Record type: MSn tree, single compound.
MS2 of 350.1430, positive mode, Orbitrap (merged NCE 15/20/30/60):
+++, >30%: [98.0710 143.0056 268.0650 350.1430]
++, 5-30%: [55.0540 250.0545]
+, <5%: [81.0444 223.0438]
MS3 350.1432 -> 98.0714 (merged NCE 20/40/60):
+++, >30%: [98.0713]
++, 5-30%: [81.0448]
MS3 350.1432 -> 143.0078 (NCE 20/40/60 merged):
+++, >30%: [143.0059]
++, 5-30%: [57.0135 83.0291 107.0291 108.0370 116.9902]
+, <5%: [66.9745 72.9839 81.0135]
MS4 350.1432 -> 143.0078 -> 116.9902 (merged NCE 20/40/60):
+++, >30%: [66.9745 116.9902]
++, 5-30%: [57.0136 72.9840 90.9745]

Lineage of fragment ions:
C18H22ClFN3O+ -(C14H14ClFO)-> C4H8N3+
What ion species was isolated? [M+H]+. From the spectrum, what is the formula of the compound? C18H21ClFN3O. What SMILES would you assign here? Cc1cc(NC(=O)Cc2ccc(F)c(Cl)c2)n(C2CCCCC2)n1.
